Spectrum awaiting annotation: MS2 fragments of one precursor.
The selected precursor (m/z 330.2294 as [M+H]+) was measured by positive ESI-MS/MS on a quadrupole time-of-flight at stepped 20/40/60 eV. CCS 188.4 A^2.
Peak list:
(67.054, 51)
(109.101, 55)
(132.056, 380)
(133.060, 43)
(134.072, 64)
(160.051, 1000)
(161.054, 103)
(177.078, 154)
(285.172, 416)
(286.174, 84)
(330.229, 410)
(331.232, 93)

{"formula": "C18H27N5O", "smiles": "CN(C)C(CNC(=O)c1cnc2c(c1)ncn2C)C1CCCCC1", "name": "N-[2-cyclohexyl-2-(dimethylamino)ethyl]-3-methyl-3H-imidazo[4,5-b]pyridine-6-carboxamide"}
